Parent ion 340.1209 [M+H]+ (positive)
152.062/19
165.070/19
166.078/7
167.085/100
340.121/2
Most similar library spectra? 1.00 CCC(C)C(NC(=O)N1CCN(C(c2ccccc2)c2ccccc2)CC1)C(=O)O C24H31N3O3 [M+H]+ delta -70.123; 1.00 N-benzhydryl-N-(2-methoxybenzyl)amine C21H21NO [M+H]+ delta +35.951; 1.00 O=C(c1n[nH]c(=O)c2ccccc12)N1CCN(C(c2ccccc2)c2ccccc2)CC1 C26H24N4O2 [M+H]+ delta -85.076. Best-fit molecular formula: C19H18ClN3O. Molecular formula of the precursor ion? C19H19ClN3O+. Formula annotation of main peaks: 167.085 C13H11+; 166.078 C13H10+; 165.070 C13H9+. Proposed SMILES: Cc1c(Cl)c(C(=O)NC(c2ccccc2)c2ccccc2)nn1C. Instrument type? Orbitrap ID-X. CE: NCE 15/20/60 merged.
